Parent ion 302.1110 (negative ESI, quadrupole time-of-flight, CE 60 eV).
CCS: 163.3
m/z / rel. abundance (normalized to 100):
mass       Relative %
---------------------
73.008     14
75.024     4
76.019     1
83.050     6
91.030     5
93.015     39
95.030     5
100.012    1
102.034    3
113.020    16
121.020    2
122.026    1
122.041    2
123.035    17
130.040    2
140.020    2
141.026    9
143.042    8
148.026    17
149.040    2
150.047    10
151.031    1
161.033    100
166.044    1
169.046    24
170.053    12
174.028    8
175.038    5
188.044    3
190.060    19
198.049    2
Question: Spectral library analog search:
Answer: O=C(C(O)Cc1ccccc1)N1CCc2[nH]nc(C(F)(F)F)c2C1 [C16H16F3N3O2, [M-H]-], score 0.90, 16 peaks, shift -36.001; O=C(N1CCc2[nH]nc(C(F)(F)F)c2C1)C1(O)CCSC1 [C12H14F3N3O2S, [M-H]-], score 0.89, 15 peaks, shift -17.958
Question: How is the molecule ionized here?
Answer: [M-H]-
Question: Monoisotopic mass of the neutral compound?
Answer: 303.1195
Question: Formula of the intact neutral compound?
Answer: C13H16F3N3O2
Question: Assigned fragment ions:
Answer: 190.060 C7H7F3N3-; 161.033 C6H4F3N2-; 148.026 C5H3F3N2-
Question: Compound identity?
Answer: 2-cyclopropyl-2-hydroxy-1-[3-(trifluoromethyl)-1H,4H,5H,6H,7H-pyrazolo[4,3-c]pyridin-5-yl]propan-1-one
Question: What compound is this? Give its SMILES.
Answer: CC(O)(C(=O)N1CCc2[nH]nc(C(F)(F)F)c2C1)C1CC1
